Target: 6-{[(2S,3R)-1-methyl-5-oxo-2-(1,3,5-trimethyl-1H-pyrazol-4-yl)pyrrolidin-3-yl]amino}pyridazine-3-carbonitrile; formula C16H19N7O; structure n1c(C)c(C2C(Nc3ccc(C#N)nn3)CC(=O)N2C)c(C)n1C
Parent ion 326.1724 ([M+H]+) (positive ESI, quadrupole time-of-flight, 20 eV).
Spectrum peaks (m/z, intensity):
96.045; I=0.09 = C5H6NO+ | 111.092; I=0.32 = C6H11N2+ | 185.047; I=0.03 = C9H5N4O+ | 198.078; I=0.02 = C10H8N5+ | 206.130; I=0.19 = C11H16N3O+ | 216.089; I=1.00 = C10H10N5O+ | 267.136; I=0.14 = C14H15N6+ | 295.131; I=0.44 = C15H15N6O+ | 326.173; I=0.12 = C16H20N7O+
Collision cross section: 179.9
